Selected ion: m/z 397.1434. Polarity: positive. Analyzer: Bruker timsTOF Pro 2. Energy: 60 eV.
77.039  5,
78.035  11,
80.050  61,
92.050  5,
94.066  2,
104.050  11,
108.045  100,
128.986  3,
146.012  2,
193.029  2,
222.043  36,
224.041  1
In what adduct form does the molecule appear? [M+H]+. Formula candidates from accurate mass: C21H21ClN4O2 (+2.1 ppm), C16H29O7PS (-2.6 ppm), C16H26F6S2 (-4.8 ppm); 159 CHNOPSFCl formulas within 10 ppm. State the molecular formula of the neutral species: C21H21ClN4O2. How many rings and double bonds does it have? 13. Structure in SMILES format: O=c1c(Cl)c(NCc2cccnc2OC2CCCC2)cnn1-c1ccccc1. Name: 4-chloro-5-({[2-(cyclopentyloxy)pyridin-3-yl]methyl}amino)-2-phenyl-2,3-dihydropyridazin-3-one.
